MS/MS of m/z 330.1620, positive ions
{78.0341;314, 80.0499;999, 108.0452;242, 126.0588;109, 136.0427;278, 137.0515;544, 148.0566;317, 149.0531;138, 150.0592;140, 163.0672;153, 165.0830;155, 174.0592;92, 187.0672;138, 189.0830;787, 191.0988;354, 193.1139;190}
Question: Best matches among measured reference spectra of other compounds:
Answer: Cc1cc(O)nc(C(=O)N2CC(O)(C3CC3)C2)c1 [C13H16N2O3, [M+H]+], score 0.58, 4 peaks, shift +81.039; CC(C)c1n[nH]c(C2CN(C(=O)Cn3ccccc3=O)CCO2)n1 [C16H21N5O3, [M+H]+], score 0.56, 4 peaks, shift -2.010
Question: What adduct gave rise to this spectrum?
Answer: [M+H]+
Question: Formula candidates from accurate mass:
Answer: C10H22ClF2N7O (+1.5 ppm), C18H20FN3O2 (+2.3 ppm), C10H19N9O4 (-3.9 ppm), C11H25F2N5S2 (+8.4 ppm); 43 CHNOPSFCl formulas within 10 ppm
Question: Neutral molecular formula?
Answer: C18H20FN3O2
Question: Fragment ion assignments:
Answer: 189.0830 C11H10FN2+, 137.0515 C7H6FN2+, 80.0499 C5H6N+
Question: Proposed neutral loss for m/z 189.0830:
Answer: C7H11NO2
Question: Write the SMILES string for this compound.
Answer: N1(c2ccc(F)cc2NC(=O)c2ccn(C)c(=O)c2)CCCCC1
Question: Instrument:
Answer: Bruker timsTOF Pro 2
Question: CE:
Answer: 60 eV
Question: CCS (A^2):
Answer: 179.0
